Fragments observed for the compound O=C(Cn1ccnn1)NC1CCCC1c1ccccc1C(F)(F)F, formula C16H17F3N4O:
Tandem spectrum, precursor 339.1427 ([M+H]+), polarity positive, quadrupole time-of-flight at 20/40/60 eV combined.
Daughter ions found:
strong (>30%): 159.042 [C8H6F3+] 190.103 251.118 339.144 [C16H18F3N4O+]
medium (5-30%): 84.081 [C5H10N+] 147.061 153.071 173.076 [C12H10F+] 185.062 213.088 [C12H12F3+] 227.118
